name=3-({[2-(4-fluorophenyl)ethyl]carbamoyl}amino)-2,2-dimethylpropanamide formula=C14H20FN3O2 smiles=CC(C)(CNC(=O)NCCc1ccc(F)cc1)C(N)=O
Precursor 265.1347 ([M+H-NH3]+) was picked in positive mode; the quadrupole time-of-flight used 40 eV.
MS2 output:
123.0609 : 100
77.0398 : 22
100.0774 : 20
104.0590 : 17
CCS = 161.8
